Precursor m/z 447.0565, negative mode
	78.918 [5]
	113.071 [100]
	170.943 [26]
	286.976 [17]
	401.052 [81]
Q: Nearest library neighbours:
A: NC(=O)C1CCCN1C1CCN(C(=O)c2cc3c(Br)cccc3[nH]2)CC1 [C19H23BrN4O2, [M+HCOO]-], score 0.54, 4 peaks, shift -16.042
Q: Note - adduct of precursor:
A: [M+HCOO]-
Q: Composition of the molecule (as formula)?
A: C19H19BrN2O3
Q: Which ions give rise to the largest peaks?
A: 401.052 C19H18BrN2O3-; 170.943 C6H4BrO-; 113.071 C5H9N2O-; 78.918 Br-
Q: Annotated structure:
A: NC(=O)C1CCN(C(=O)C(Oc2cccc(Br)c2)c2ccccc2)C1
Q: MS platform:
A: Bruker timsTOF Pro 2
Q: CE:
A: stepped 20/40/60 eV
Q: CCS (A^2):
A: 198.5
